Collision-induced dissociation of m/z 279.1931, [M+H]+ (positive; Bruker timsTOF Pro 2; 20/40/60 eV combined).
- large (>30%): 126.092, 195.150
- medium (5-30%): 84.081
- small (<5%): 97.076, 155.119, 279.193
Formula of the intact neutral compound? C13H22N6O
Proposed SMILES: CC(=O)N(CC1CCCN1Cc1nnnn1C)C1CC1
